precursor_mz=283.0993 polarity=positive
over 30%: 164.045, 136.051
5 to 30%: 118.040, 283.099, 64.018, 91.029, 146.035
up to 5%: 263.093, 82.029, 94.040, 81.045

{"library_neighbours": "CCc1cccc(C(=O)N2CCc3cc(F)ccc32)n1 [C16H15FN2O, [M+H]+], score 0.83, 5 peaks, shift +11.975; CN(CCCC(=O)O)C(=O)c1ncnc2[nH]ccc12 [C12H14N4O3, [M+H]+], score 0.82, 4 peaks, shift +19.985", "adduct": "[M+H]+", "formula": "C15H11FN4O", "neutral_losses": "FH (hydrogen fluoride) to 263.093", "name": "6-fluoro-1-{3H-imidazo[4,5-b]pyridine-7-carbonyl}-2,3-dihydro-1H-indole", "smiles": "c1c(F)ccc2c1N(C(=O)c1ccnc3nc[nH]c13)CC2", "instrument": "Orbitrap ID-X, MSn scans merged into one pseudo-MS2", "collision_energy": "stepped or merged NCE 20/30/40/60"}
